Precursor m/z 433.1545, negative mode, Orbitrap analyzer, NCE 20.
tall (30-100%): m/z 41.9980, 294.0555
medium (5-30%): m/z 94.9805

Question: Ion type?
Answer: [M-H]-
Question: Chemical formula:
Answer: C20H26N4O5S
Question: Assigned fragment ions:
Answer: 294.0555 C12H12N3O4S-; 41.9980 CNO-
Question: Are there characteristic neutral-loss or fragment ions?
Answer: 41.9980 = cyanate
Question: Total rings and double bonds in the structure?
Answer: 10
Question: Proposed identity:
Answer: N-(4-METHYLCYCLOHEXYL)-5-[4-(MORPHOLINE-4-SULFONYL)PHENYL]-1,3,4-OXADIAZOLE-2-CARBOXAMIDE
Question: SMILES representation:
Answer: CC1CCC(NC(=O)c2nnc(-c3ccc(S(=O)(=O)N4CCOCC4)cc3)o2)CC1
